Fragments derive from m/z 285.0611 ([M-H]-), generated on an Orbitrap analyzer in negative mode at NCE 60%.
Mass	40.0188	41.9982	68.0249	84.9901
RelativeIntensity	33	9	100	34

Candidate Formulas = C11H9F3N4O2 (+2.2 ppm), C10H20Cl2N2OS (+3.6 ppm), C10H14ClF3N2O2 (-4.2 ppm); 22 CHNOPSFCl formulas within 5 ppm
Formula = C11H9F3N4O2
Diagnostic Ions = 41.9982 = cyanate
Groups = amide; benzene ring; trifluoromethyl
Smiles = O=C(NCc1ccc(OC(F)(F)F)cc1)c1cn[nH]n1
